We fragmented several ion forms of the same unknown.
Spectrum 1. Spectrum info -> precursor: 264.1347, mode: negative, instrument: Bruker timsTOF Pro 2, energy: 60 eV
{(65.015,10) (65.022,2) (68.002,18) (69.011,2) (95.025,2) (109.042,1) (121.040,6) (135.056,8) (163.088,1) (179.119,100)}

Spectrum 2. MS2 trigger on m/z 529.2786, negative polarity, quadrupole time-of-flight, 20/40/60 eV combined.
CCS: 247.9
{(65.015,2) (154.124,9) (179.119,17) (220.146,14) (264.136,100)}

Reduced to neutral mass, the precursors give 265.1420 from 264.1347 as [M-H]-; 265.1429 from 529.2786 as [2M-H]-.
1. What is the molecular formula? C13H19N3O3
2. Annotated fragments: from the [M-H]- precursor, 135.056 C7H7N2O-; 121.040 C6H5N2O-; 65.015 C3HN2-
3. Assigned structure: CC1(C(=O)Nc2cc(C(=O)O)[nH]n2)CCCCCC1
4. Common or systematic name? 3-(1-methylcycloheptaneamido)-1H-pyrazole-5-carboxylic acid
